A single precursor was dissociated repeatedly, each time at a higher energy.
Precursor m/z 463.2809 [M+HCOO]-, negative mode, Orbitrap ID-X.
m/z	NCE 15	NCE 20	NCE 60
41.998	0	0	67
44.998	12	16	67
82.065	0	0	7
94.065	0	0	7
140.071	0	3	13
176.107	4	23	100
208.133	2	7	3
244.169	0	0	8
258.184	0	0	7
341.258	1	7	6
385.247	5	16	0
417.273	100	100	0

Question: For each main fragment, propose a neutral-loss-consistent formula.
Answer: 176.107 C11H14NO-, 140.071 C7H10NO2-, 44.998 CHO2-, 41.998 CNO-
Question: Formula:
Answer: C24H38N2O4
Question: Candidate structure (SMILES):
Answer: COC(=O)C(CC(C)C)NC(=O)C(CC(C)C)NC(=O)c1ccc(C(C)(C)C)cc1
